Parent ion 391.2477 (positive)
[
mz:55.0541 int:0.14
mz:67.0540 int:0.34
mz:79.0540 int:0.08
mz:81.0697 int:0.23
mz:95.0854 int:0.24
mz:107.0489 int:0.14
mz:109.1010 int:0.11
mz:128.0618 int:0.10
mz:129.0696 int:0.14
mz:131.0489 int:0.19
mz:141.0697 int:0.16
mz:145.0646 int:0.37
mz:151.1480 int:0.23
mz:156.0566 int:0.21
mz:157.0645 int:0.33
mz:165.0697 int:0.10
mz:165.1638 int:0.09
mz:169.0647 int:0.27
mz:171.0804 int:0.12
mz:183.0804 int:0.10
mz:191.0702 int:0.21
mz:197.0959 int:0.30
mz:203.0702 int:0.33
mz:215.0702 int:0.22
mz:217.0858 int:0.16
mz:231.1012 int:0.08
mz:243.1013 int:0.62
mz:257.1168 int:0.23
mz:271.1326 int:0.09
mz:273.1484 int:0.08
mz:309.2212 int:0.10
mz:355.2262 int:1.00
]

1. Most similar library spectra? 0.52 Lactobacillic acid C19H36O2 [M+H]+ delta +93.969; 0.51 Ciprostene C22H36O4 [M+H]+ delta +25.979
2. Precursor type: [M+H]+
3. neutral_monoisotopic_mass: 390.2406
4. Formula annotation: C23H34O5
5. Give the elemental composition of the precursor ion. C23H35O5+
6. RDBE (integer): 7
7. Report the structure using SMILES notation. CCCCCC(O)CCC1C(O)CC2Cc3c(cccc3OCC(=O)O)CC21
8. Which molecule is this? Treprostinil
9. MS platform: Orbitrap ID-X
10. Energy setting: stepped or merged NCE 15/20/60
